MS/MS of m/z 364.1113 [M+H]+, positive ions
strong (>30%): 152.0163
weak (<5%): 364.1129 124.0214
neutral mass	363.1041
candidate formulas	C20H17N3O2S (-0.3 ppm), C18H19FNO4P (+1.2 ppm), C17H21ClF3NS (+1.4 ppm), C16H20ClF2NO4 (-2.4 ppm); 54 CHNOPSFCl formulas within 5 ppm
formula	C20H17N3O2S
groups	amide; thioether; benzene ring; pyridine
smiles	O=C(CSc1ccccn1)NN=Cc1cccc(Oc2ccccc2)c1
instrument	Orbitrap ID-X
collision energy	NCE 20
